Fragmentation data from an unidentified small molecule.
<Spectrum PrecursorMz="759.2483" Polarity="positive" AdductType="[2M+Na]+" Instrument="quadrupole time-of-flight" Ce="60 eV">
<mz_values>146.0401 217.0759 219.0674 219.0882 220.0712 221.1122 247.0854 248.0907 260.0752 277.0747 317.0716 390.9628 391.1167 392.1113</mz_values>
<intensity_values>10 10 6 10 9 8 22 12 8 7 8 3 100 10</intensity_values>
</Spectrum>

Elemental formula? C19H17FN4O3. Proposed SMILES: CCOC(=O)CN(C(=O)c1cn(-c2ccccc2)nn1)c1ccccc1F.
